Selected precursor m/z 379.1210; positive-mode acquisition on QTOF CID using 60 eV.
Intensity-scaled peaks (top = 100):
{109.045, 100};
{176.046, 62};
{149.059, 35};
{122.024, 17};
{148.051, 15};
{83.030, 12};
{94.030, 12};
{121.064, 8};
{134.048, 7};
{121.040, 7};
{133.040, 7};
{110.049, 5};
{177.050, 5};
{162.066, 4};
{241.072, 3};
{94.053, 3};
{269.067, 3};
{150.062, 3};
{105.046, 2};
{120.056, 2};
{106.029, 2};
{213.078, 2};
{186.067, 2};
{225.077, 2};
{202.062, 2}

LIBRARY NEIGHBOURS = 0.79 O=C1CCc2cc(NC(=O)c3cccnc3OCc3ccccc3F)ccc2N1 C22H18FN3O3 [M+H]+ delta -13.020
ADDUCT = [M+H]+
NEUTRAL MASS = 378.1128
CANDIDATE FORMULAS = C20H15FN4O3 (+2.4 ppm), C13H20F2N6OS2 (+7.7 ppm), C13H20FN4O6P (+8.7 ppm); 143 CHNOPSFCl formulas within 10 ppm
FORMULA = C20H15FN4O3
FRAGMENTS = 176.046 C8H6N3O2+, 148.051 C7H6N3O+, 122.024 C6H4NO2+, 121.040 C6H5N2O+, 109.045 C7H6F+
RDBE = 15
SMILES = c12cc(NC(=O)c3cccnc3OCc3ccccc3F)ccc1[nH]c(=O)[nH]2
